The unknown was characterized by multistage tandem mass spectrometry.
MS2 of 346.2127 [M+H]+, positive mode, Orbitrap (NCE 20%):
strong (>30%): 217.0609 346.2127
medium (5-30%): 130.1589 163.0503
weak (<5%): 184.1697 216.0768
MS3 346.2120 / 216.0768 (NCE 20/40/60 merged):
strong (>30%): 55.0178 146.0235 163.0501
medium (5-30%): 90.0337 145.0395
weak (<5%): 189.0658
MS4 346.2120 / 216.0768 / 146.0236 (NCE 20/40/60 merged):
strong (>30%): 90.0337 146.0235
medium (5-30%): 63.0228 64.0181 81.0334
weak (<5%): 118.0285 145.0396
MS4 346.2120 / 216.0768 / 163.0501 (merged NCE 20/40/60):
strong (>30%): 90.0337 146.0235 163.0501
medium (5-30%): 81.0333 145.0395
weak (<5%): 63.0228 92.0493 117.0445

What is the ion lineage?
C19H28N3O3+, minus C8H18O gives C11H10N3O2+, minus C3H6N2 gives C8H4NO2+
C19H28N3O3+, minus C8H18O gives C11H10N3O2+, minus C3H3N gives C8H7N2O2+
Molecular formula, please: C19H27N3O3. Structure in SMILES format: CCCCC(CC)CNC(=O)CCn1c(=O)[nH]c2ccccc2c1=O.
